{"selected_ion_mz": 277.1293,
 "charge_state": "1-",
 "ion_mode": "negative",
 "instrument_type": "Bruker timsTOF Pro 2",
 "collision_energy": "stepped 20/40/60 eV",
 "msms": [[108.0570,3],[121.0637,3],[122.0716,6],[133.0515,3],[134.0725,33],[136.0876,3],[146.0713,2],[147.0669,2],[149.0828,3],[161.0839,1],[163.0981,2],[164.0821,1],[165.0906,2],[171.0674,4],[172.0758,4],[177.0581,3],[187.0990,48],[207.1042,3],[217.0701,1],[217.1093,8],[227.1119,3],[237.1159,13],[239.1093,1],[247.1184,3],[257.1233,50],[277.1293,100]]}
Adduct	[M-H]-
Neutral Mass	278.1354
Formula	C11H17F3N4O
Fragments	257.1233 C11H15F2N4O-; 237.1159 C11H14FN4O-; 217.1093 C11H13N4O-; 134.0725 C7H8N3-; 122.0716 C6H8N3-
Neutral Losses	FH (hydrogen fluoride) to 257.1233
Smiles	Cc1n[nH]c(C2CCOC2CN(C)CC(F)(F)F)n1
Name	methyl({[(2S,3S)-3-(3-methyl-1H-1,2,4-triazol-5-yl)oxolan-2-yl]methyl})(2,2,2-trifluoroethyl)amine
